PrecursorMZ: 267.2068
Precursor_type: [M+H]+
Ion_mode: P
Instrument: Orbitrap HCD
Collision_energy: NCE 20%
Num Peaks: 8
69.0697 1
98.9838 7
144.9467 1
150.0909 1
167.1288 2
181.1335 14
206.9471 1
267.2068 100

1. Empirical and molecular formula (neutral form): C15H26N2O2
2. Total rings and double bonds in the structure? 4
3. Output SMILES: CC(C)C1COC(C(C)(C)C2=NC(C(C)C)CO2)=N1
